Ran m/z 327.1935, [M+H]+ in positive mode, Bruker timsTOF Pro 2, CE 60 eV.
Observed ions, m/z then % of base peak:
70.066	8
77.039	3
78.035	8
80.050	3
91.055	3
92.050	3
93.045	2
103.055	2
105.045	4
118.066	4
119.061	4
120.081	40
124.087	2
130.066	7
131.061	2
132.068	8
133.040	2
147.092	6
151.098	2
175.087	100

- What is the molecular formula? C17H22N6O
- Propose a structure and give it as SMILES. n1nc2n(c1CC)CCN(C(=O)c1ccc(N3CCCC3)nc1)C2
